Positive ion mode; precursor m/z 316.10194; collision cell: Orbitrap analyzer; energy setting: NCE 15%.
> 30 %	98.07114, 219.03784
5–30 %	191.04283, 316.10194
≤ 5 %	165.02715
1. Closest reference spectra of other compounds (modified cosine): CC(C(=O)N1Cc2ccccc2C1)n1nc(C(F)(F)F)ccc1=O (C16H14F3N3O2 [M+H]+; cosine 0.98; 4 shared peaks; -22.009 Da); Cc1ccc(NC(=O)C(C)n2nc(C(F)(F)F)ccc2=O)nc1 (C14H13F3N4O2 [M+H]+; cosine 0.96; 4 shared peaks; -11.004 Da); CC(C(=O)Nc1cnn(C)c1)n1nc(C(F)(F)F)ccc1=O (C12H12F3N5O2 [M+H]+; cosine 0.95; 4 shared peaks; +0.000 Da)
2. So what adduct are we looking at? [M+H]+
3. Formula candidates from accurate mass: C12H12F3N5O2 (+1.1 ppm), C8H22N5O2PS2 (-1.9 ppm), C13H17NO8 (-2.4 ppm), C10H17N7OS2 (+3.4 ppm); 23 CHNOPSFCl formulas within 5 ppm
4. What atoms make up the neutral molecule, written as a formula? C12H12F3N5O2
5. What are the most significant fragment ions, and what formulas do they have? 219.03784 C8H6F3N2O2+, 191.04283 C7H6F3N2O+, 98.07114 C4H8N3+
6. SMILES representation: C(=O)(Nc1cc(C)[nH]n1)C(C)n1nc(C(F)(F)F)ccc1=O
